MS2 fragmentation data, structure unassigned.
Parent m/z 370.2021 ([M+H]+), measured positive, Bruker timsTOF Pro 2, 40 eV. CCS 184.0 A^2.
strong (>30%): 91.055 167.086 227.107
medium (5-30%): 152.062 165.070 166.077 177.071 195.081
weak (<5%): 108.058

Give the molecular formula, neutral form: C22H27NO4
Substructures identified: methoxy; tertiary amine; benzene ring; morpholine
Candidate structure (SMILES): N1(Cc2ccc(OC)c(OCc3ccccc3)c2)CCOC2(CCOC2)C1
